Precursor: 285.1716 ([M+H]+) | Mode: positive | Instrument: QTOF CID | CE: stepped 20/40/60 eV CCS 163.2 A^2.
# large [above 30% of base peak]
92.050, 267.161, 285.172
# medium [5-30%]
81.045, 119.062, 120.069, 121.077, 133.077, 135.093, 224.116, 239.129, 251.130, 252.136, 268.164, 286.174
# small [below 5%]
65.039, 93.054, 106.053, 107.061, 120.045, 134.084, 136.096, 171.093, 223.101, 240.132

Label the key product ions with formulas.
267.161 C16H19N4+, 251.130 C15H15N4+, 239.129 C14H15N4+, 135.093 C8H11N2+, 92.050 C6H6N+
Give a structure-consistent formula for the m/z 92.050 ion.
C6H6N+
Formula:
C16H20N4O
Key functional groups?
amide, pyridine, imidazole
In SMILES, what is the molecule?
Cc1cccc(C(=O)N(C)CC2CCn3ccnc3C2)n1
